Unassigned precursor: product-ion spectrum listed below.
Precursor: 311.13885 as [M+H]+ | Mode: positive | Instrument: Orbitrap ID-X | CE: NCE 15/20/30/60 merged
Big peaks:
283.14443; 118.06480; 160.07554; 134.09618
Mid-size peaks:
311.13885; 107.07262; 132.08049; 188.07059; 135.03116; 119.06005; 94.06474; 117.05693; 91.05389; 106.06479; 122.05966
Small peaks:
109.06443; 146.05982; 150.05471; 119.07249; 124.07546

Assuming [M+H]+, subtracting the adduct gives 311.13885 - 1.0073 = 310.1316 Da for the neutral.
Formula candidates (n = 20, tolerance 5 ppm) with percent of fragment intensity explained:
C18H18N2O3 -0.5 ppm, 100%
C8H16F2N8O3 +0.7 ppm, 81%
C11H18N8OS -2.8 ppm, 98%
C15H19FN2O4 -4.2 ppm, 100%
Rather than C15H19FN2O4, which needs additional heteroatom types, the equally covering C18H18N2O3 is selected (-0.5 ppm, RDBE 11).
Going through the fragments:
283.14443 C17H19N2O2+, loss of carbon monoxide (CO)
188.07059 C11H10NO2+, loss of C7H9NO
160.07554 C10H10NO+, loss of C8H9NO2
135.03116 C7H5NO2+, loss of C11H14NO
134.09618 C9H12N+, loss of C9H7NO3
132.08049 C9H10N+, loss of C9H9NO3
118.06480 C8H8N+, loss of C10H11NO3
107.07262 C7H9N+, loss of C11H10NO3
94.06474 C6H8N+, loss of C12H11NO3
Matched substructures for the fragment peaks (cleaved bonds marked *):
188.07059 *C(=O)CC(Nc1ccc(C)cc1)C(*)=O
134.09618 *CC(*)Nc1ccc(C)cc1
132.08049 *CC(*)Nc1ccc(C)cc1
118.06480 *C(*)Nc1ccc(C)cc1
Note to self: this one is COc1ccccc1N1C(=O)CC(Nc2ccc(C)cc2)C1=O, C18H18N2O3.
Note: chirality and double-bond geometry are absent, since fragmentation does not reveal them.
